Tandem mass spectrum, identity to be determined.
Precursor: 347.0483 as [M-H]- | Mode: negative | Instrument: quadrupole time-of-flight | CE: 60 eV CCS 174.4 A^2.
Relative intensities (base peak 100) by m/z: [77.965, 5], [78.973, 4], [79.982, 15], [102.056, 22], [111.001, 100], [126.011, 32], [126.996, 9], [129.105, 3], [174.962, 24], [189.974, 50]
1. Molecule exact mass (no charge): 348.0547
2. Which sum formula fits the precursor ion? C13H16ClN2O5S-
3. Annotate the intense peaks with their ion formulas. 189.974 C6H5ClNO2S-, 174.962 C6H4ClO2S-, 111.001 C6H4Cl-, 102.056 C4H8NO2-, 79.982 H2NO2S-
4. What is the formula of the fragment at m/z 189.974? C6H5ClNO2S-
5. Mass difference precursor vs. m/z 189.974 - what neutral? C7H11NO3
6. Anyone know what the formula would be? C13H17ClN2O5S
7. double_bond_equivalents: 6
8. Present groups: carboxylic acid, amide, sulfonamide, benzene ring, aryl chloride
9. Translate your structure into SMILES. CCC(NC(=O)C(C)NS(=O)(=O)c1ccc(Cl)cc1)C(=O)O
10. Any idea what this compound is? 2-[2-(4-chlorobenzenesulfonamido)propanamido]butanoic acid
